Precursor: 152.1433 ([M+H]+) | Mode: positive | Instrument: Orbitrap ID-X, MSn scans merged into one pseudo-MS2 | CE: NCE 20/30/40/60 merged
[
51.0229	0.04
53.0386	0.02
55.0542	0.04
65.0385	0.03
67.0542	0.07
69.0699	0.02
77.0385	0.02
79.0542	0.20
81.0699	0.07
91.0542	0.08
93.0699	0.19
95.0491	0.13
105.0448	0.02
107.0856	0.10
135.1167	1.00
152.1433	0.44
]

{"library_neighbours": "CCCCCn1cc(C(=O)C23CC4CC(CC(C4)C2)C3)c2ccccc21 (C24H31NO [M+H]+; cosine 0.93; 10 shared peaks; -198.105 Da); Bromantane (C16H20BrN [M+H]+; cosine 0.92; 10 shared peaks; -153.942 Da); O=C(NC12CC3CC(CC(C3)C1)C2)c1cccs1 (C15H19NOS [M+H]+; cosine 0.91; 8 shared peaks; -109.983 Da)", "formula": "C10H17N", "class": "Amines", "smiles": "NC12CC3CC(CC(C3)C1)C2", "name": "amantadine"}
